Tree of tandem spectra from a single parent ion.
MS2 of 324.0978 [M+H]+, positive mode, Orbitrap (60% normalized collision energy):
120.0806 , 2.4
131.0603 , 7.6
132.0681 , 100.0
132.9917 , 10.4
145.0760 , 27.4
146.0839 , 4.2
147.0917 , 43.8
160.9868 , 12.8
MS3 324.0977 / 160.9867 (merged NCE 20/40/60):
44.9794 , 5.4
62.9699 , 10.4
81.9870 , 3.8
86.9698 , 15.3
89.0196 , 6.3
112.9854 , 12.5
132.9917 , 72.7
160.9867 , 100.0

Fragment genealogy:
C15H16F2N3OS+, minus C9H13N3 gives C6H3F2OS+
FORMULA	C15H15F2N3OS
SMILES	Cc1ccnc(C(NC(=O)c2ccsc2C(F)F)C2CC2)n1
